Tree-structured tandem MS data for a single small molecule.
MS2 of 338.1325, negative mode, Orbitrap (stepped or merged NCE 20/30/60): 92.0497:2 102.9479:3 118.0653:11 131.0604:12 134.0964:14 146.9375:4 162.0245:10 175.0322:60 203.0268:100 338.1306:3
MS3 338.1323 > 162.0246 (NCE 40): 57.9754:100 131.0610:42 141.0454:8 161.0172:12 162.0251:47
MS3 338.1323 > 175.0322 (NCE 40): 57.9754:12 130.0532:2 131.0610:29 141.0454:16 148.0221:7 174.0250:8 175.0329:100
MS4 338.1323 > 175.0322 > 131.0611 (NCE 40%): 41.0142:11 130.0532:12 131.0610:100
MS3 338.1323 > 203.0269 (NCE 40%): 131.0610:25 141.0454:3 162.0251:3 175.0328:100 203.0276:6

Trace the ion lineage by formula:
C19H20N3OS- -(C11H14NO)-> C8H6N2S-
C19H20N3OS- -(C10H13NO)-> C9H7N2S- -(CS)-> C8H7N2-
C19H20N3OS- -(C9H13N)-> C10H7N2OS-
adduct: [M-H]-
formula: C19H21N3OS
smiles: Cc1cccc2[nH]c(SCC(=O)N(c3ccccc3)C(C)C)nc12
